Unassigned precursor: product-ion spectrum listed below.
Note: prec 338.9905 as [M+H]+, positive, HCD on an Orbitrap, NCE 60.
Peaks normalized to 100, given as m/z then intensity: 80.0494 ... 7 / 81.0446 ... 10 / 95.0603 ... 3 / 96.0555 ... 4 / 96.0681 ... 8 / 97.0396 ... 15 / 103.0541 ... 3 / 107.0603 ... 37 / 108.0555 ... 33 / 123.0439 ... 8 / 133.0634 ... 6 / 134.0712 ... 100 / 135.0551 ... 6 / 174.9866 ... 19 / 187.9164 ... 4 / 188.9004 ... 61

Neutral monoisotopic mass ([M+H]+): 338.9905 - 1.0073 = 337.9832 Da
The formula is C12H11BrN4OS (-1.4 ppm, RDBE 9).
Which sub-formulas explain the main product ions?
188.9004 C5H2BrOS+, loss of C7H10N4
134.0712 C7H8N3+, loss of C5H4BrNOS
133.0634 C7H7N3+, loss of C5H5BrNOS
108.0555 C5H6N3+, loss of C7H6BrNOS
107.0603 C6H7N2+, loss of C6H5BrN2OS
97.0396 C4H5N2O+, loss of C8H7BrN2S
81.0446 C4H5N2+, loss of C8H7BrN2OS
Possible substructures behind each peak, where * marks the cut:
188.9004 *C(=O)c1cc(Br)cs1
134.0712 *C1CN(c2cnccn2)C1
133.0634 *C1CN(c2cnccn2)C1
97.0396 *C(=O)NC1CN(*)C1
Our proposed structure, O=C(NC1CN(c2cnccn2)C1)c1cc(Br)cs1, matches the formula C12H11BrN4OS.
